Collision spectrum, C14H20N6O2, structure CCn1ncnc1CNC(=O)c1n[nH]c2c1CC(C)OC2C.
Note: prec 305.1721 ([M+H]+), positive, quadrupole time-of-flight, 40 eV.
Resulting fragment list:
**strong, over 30%** 135.0561 / 179.0822
**medium, 5 to 30%** 82.0410 / 110.0724 / 127.0987
**weak, up to 5%** 98.0723
CCS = 177.0
